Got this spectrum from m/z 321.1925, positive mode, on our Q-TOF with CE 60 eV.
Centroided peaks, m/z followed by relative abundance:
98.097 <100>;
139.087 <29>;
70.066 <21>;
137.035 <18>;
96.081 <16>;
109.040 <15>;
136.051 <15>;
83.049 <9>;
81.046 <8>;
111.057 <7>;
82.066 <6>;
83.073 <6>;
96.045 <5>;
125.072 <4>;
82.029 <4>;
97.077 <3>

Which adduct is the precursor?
[M+H]+
Neutral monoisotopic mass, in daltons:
320.1848
Formula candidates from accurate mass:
C16H24N4O3 (+1.2 ppm), C14H29N2O4P (-4.0 ppm), C14H21FN8 (-6.6 ppm), C16H24F4N2 (-7.3 ppm); 19 CHNOPSFCl formulas within 10 ppm
Provide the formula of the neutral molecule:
C16H24N4O3
Peak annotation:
139.087 C7H11N2O+; 137.035 C6H5N2O2+; 136.051 C6H6N3O+; 109.040 C5H5N2O+; 98.097 C6H12N+; 96.081 C6H10N+; 83.049 C5H7O+; 70.066 C4H8N+
What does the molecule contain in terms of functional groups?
amide; methoxy; tertiary amine; piperidine
Propose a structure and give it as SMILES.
COc1ccc(C(=O)NC2CCN(CC3CCOC3)CC2)nn1
